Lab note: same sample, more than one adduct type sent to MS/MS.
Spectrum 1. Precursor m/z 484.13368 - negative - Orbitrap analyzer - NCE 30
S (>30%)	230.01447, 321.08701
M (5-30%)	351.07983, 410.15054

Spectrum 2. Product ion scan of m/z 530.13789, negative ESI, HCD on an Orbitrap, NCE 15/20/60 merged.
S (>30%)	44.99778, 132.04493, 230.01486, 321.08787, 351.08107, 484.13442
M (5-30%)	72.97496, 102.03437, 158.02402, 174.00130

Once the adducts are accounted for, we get 485.1410 from 484.13368 as [M-H]-; 485.1397 from 530.13789 as [M+HCOO]-.
FORMULA: C27H23N3O4S
FRAGMENTS: from the [M+HCOO]- precursor, 351.08107 C19H15N2O3S-; 132.04493 C8H6NO-; 72.97496 C2HOS-
SMILES: COc1cccc(Cn2c(SCC(=O)NCc3ccccc3)nc3c(oc4ccccc43)c2=O)c1
